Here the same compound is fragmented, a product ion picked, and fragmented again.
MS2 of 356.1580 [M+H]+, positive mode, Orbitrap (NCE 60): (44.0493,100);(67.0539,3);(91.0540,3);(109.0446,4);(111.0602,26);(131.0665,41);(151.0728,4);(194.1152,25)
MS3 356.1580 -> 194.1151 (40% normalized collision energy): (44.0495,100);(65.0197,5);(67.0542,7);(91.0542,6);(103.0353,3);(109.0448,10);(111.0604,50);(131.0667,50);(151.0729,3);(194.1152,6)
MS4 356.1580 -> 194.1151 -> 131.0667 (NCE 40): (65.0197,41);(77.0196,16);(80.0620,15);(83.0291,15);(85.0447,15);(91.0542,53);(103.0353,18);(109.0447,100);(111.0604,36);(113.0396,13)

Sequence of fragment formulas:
C17H21F3N3O2+ -(C8H6N2O2)-> C9H15F3N+ -(C2H6FN)-> C7H9F2+
- Which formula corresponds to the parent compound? C17H20F3N3O2
- Deduced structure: CN(Cc1nnc(-c2ccccc2O)o1)C1CCC(C(F)(F)F)CC1
